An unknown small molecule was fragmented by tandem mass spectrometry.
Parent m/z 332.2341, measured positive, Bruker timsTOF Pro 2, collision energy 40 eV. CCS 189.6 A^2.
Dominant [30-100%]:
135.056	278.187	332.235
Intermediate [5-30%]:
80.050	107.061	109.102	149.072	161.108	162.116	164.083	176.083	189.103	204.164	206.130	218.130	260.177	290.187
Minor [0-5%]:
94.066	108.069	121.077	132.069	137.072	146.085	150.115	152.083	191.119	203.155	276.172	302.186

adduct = [M+H]+
neutral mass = 331.2260
fragments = 290.187 C16H24N3O2+, 278.187 C15H24N3O2+, 204.164 C13H20N2+, 189.103 C11H13N2O+, 176.083 C9H10N3O+, 164.083 C8H10N3O+, 162.116 C10H14N2+, 135.056 C7H7N2O+
formula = C19H29N3O2
rdbe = 7
groups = amide; alcohol; aniline nitrogen; pyridine; pyrrolidine
smiles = CN(CC1CC1)c1cc(C(=O)N2CC(C)(C)C(O)C2(C)C)ccn1
